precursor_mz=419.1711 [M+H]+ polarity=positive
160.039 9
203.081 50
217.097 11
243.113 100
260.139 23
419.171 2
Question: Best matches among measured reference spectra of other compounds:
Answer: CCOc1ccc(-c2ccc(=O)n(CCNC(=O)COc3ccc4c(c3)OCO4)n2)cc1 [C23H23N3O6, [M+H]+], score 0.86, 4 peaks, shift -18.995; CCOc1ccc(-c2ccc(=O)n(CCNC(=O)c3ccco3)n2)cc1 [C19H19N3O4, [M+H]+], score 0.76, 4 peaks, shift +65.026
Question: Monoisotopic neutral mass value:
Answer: 418.1641
Question: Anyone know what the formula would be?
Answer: C23H22N4O4
Question: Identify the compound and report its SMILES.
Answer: CCOc1ccc(-c2ccc(=O)n(CCNC(=O)Cc3noc4ccccc34)n2)cc1
Question: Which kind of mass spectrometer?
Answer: Orbitrap ID-X
Question: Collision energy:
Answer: NCE 30
